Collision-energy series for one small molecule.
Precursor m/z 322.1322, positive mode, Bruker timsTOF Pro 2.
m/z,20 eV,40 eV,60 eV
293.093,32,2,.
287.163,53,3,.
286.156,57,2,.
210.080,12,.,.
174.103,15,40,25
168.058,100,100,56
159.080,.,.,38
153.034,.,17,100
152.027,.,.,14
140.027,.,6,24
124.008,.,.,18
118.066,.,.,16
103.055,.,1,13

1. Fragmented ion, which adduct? [M+H]+
2. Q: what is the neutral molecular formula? C16H20ClN3O2
3. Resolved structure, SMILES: CCc1ccc(NCc2noc(C3CCOCC3)n2)cc1Cl
